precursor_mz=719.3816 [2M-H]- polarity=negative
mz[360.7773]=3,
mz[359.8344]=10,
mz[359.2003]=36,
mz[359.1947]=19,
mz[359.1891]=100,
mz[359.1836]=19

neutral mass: 360.1950
formula: C22H24N4O
instrument: Bruker timsTOF Pro 2
collision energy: 20 eV
ccs: 275.7
